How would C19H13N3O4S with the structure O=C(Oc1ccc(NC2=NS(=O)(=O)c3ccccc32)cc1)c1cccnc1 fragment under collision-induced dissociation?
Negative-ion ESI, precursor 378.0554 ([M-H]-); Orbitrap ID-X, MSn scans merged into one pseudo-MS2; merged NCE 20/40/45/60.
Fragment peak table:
m/z 102.035: 83 (C7H4N-)
m/z 118.030: 6 (C7H4NO-)
m/z 132.033: 5 (C7H4N2O-)
m/z 165.996: 21 (C7H4NO2S-)
m/z 272.025: 100 (C13H8N2O3S-)
m/z 378.055: 48 (C19H12N3O4S-)
